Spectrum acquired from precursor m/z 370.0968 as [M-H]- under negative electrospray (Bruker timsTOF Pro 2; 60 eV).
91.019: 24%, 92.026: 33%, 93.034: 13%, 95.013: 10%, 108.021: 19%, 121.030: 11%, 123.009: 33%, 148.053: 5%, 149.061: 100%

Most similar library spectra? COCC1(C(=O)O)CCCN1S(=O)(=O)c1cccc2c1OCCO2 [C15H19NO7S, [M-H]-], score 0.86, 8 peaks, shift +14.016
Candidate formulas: C16H21NO7S (+0.5 ppm), C17H23ClNO4P (-3.4 ppm), C11H19ClFN5O6 (+8.9 ppm), C9H13F4N9O3 (-9.9 ppm); 116 CHNOPSFCl formulas within 10 ppm
Elemental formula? C16H21NO7S
Annotate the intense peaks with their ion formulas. 149.061 C9H9O2-, 123.009 C6H3O3-, 121.030 C7H5O2-, 108.021 C6H4O2-, 95.013 C5H3O2-, 93.034 C6H5O-, 92.026 C6H4O-, 91.019 C6H3O-
Output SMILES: O(C)CC1(C(=O)O)CCCN1S(=O)(=O)c1cccc2c1OCCCO2
Molecule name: 1-(3,4-dihydro-2H-1,5-benzodioxepine-6-sulfonyl)-2-(methoxymethyl)pyrrolidine-2-carboxylic acid
